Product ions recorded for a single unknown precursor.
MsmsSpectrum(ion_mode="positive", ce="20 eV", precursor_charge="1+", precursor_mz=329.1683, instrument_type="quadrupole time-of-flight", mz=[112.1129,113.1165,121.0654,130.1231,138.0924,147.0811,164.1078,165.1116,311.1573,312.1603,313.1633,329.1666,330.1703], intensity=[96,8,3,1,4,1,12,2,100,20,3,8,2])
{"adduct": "[M+H]+", "formula": "C16H22F2N2O3", "smiles": "c1c(F)ccc(OCCNC(=O)N2CCCC2C(C)(C)O)c1F"}
